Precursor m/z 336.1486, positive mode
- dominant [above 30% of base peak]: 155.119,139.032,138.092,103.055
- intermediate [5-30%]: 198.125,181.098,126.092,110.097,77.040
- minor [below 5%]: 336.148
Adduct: [M+H]+
Neutral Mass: 335.1401
Candidate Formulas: C13H23FN3O4P (+0.9 ppm), C10H24F2N3O5P (-2.5 ppm), C17H22ClN3O2 (+3.8 ppm); 47 CHNOPSFCl formulas within 10 ppm
Formula: C17H22ClN3O2
Fragments: 198.125 C9H16N3O2+; 181.098 C9H13N2O2+; 155.119 C8H15N2O+; 139.032 C8H8Cl+; 138.092 C8H12NO+; 110.097 C7H12N+; 103.055 C8H7+; 77.040 C6H5+
Groups: urea; benzene ring; aryl chloride
Smiles: c1cc(C(C)NC(=O)NCc2nc(C(C)(C)C)co2)ccc1Cl
Instrument: Bruker timsTOF Pro 2
Collision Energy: stepped 20/40/60 eV
Ccs: 181.1
